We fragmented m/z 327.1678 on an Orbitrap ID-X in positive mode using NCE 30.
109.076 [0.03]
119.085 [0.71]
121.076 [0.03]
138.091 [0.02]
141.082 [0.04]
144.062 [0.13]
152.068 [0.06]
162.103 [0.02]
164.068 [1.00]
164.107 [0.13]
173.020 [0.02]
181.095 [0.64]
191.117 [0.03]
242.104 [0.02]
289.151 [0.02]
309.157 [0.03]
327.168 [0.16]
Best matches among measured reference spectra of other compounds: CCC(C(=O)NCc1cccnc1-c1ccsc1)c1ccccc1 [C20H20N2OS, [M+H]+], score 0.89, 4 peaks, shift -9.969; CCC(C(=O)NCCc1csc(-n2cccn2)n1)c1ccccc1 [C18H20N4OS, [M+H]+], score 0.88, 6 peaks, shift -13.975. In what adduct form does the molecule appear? [M+H]+. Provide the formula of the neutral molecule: C17H21F3N2O. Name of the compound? rac-2-(3-ethylphenyl)-N-{[(1R,5S)-5-(trifluoromethyl)-3-azabicyclo[3.1.0]hexan-1-yl]methyl}acetamide. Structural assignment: CCc1cccc(CC(=O)NCC23CNCC2(C(F)(F)F)C3)c1.
